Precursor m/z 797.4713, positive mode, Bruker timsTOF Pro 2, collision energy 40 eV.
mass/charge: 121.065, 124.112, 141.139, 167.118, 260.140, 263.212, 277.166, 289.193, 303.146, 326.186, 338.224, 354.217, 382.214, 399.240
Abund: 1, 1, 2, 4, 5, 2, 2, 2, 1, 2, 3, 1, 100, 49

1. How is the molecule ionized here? [2M+H]+
2. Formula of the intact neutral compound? C22H30N4O3
3. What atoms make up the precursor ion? C44H61N8O6+
4. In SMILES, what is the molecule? NC(=O)c1c[nH]c(C(=O)N2CCC(C3(NC(=O)CC4CC4C4CC4)CC3)CC2)c1
